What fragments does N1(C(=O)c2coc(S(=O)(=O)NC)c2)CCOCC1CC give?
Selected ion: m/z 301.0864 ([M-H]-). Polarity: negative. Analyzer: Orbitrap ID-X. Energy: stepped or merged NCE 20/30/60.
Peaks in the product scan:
<peak_mz>301.086 67.018 208.097 111.008 222.101 163.051 68.998 140.035</peak_mz>
<I>100 21 20 20 16 8 6 5</I>
